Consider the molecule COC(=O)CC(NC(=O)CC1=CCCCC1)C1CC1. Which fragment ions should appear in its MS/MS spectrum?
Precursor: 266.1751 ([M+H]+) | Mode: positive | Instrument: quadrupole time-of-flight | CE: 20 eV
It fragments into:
large [>30%]: [85.0660, 95.0866, 123.0815, 127.0763, 140.1079, 144.1029, 192.1393, 234.1497, 266.1761]
medium [5-30%]: [81.0711, 95.0502, 98.0976, 112.0766]
small [<5%]: [70.0663, 102.0559, 113.0603, 138.0561]
